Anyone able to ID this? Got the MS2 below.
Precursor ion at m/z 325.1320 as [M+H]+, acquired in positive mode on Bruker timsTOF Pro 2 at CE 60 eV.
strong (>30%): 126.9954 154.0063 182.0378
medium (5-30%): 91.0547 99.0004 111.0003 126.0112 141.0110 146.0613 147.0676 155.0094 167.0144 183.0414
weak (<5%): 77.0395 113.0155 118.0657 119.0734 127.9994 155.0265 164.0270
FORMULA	C16H21ClN2O3
SMILES	CN(CC1(CO)CC1)C(=O)CN1CCOc2ccc(Cl)cc21
